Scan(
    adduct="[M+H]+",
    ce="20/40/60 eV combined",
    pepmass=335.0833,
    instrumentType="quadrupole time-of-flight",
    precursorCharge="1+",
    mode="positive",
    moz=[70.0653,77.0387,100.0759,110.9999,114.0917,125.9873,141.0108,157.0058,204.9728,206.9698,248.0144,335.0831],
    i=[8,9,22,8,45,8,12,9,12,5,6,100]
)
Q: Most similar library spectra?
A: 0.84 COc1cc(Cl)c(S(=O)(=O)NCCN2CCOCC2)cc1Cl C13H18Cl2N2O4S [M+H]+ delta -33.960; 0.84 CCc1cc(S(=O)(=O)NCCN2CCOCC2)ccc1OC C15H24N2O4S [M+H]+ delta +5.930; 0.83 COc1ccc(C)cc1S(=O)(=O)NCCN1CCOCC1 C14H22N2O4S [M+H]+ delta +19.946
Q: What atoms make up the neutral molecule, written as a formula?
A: C13H19ClN2O4S
Q: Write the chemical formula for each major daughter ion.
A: 141.0108 C7H6ClO+, 114.0917 C6H12NO+, 100.0759 C5H10NO+
Q: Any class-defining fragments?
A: 100.0759 = methylene-morpholinium, 77.0387 = phenyl
Q: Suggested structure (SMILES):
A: COc1cc(S(=O)(=O)NCCN2CCOCC2)ccc1Cl
